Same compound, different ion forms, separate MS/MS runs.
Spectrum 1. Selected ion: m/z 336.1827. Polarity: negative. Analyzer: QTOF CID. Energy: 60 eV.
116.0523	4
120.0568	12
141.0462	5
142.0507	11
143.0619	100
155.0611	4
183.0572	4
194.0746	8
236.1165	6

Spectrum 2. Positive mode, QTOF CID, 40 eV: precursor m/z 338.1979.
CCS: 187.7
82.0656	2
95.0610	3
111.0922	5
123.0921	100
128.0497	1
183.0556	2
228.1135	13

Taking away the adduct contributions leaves 337.1900 from 336.1827 as [M-H]-; 337.1906 from 338.1979 as [M+H]+.
{"formula": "C19H23N5O", "fragments": "from the [M-H]- precursor, 194.0746 C12H8N3-, 183.0572 C11H7N2O-, 143.0619 C9H7N2-, 141.0462 C9H5N2-, 120.0568 C6H6N3-", "smiles": "CCNC(=O)c1cc(NCc2cn(C)nc2CC)nc2ccccc12"}
